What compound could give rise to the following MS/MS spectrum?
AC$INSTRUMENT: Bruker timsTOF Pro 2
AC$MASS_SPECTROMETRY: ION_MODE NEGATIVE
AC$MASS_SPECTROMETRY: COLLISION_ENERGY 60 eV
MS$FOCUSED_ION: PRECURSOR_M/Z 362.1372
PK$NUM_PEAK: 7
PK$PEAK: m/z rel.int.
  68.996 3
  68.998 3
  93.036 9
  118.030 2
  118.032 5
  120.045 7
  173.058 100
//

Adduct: [M-H]-
Precursor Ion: C20H19F3NO2-
Formula: C20H20F3NO2
Rdbe: 10
Smiles: CC1COc2ccccc2C1NC(=O)Cc1cccc(CC(F)(F)F)c1
Name: N-(3-methyl-3,4-dihydro-2H-1-benzopyran-4-yl)-2-[3-(2,2,2-trifluoroethyl)phenyl]acetamide
